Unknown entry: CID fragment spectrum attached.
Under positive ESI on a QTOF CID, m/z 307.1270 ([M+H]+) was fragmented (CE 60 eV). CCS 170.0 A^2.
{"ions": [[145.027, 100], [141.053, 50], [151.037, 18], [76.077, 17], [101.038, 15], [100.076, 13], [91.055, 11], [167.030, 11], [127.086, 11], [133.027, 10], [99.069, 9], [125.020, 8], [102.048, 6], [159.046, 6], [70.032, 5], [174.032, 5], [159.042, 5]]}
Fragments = 167.030 C9H5F2O+; 145.027 C9H5O2+; 133.027 C6H4F3+; 127.086 C6H11N2O+; 101.038 C8H5+; 100.076 C5H10NO+; 99.069 C5H9NO+; 76.077 C3H10NO+
Formula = C13H17F3N2O3
Rdbe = 5
Smiles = CC(O)CNC(=O)NCCOc1ccc(C(F)(F)F)cc1
